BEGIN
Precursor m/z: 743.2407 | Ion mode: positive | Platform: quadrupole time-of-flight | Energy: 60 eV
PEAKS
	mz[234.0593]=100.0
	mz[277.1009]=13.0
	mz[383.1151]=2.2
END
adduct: [2M+Na]+
neutral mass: 360.1256
formula: C17H20N4O3S
